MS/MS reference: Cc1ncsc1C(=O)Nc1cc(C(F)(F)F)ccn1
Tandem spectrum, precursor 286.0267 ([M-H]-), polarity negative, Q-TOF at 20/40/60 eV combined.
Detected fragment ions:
68.996 [2] 70.997 [55] 98.007 [57] 187.012 [32] 286.027 [100]
